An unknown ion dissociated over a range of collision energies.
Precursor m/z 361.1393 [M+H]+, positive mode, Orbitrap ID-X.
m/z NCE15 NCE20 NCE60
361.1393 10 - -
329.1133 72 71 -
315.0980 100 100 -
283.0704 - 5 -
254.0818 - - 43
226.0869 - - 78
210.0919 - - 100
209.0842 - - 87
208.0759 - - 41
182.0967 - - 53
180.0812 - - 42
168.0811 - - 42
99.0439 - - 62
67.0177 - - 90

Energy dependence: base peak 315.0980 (C16H15N2O5+) at low CE -> 210.0919 (C14H12NO+) at high CE.
What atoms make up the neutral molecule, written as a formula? C18H20N2O6. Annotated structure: CCOC(=O)C1=C(C)NC(C)=C(C(=O)OC)C1c1cccc([N+](=O)[O-])c1. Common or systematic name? nitrendipine.
